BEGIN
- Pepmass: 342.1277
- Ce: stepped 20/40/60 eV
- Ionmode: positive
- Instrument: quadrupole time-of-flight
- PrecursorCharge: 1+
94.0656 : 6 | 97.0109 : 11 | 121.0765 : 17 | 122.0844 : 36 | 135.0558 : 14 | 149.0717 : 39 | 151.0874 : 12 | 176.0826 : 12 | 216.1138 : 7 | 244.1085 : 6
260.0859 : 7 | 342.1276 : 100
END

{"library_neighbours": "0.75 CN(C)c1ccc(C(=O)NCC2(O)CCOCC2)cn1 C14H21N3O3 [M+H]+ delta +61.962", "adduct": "[M+H]+", "candidate_formulas": "C18H19N3O2S (+1.8 ppm), C13H14F3N7O (-2.3 ppm), C12H24ClN3O4S (+8.3 ppm), C7H16F5N7O3 (-9.0 ppm); 64 CHNOPSFCl formulas within 10 ppm", "formula": "C18H19N3O2S", "precursor_ion": "C18H20N3O2S+", "groups": "amide, pyridine, furan, thiophene", "smiles": "CN(C)c1ccc(C(=O)N(Cc2ccco2)Cc2cccs2)cn1", "name": "6-(dimethylamino)-N-[(furan-2-yl)methyl]-N-[(thiophen-2-yl)methyl]pyridine-3-carboxamide"}
